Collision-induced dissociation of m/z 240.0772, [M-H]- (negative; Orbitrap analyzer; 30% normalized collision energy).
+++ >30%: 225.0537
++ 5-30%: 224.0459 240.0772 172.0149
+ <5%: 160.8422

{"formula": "C13H11N3O2", "fragments": "225.0537 C12H7N3O2-, 224.0459 C12H6N3O2-", "neutral_losses": "CH3 (a methyl radical) to 225.0537", "class": "Organoheterocyclic compounds > Indoles and derivatives > Indolines", "groups": "lactam; methoxy; benzene ring; imidazole", "smiles": "c12cc(OC)ccc1NC(=O)C2=Cc1cnc[nH]1"}
